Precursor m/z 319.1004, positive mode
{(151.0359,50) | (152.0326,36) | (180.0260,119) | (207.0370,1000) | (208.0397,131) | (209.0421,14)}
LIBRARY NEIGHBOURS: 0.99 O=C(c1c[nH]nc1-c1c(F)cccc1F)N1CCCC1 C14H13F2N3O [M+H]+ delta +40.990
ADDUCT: [M+H]+
FORMULA: C15H12F2N4O2
FRAGMENTS: 207.0370 C10H5F2N2O+
RDBE: 11
GROUPS: amide; benzene ring; pyrazole; aryl fluoride
SMILES: O=C(NCc1cc(C)on1)c1c[nH]nc1-c1c(F)cccc1F
NAME: 3-(2,6-difluorophenyl)-N-[(5-methyl-1,2-oxazol-3-yl)methyl]-1H-pyrazole-4-carboxamide
INSTRUMENT: Bruker timsTOF Pro 2
COLLISION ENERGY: 40 eV
CCS: 167.9
